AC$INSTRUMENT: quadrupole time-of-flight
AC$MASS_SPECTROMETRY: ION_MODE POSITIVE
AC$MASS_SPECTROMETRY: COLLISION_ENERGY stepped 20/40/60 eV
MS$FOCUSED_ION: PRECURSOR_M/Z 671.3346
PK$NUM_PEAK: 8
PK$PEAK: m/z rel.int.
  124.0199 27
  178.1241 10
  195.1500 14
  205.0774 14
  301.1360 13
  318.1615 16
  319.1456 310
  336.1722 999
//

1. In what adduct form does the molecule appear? [2M+H]+
2. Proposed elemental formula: C17H22FN3O3
3. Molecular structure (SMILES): NC(=O)C1CCOC1CC1CCN(C(=O)c2cncc(F)c2)CC1
4. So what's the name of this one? (2R,3R)-2-{[1-(5-fluoropyridine-3-carbonyl)piperidin-4-yl]methyl}oxolane-3-carboxamide
